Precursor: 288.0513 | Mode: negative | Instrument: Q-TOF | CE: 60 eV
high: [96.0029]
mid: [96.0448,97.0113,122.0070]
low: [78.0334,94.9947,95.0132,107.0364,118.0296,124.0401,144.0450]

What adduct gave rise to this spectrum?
[M-H]-
What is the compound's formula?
C12H13F2NO3S
Major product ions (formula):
124.0401 C6H6NO2-; 122.0070 C6H4NS-; 97.0113 C5H5S-; 96.0448 C5H6NO-
Which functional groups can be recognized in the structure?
carboxylic acid; amide; pyrrolidine; thiophene
Structure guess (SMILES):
O=C(O)C1CN(C(=O)Cc2cccs2)CC1C(F)F
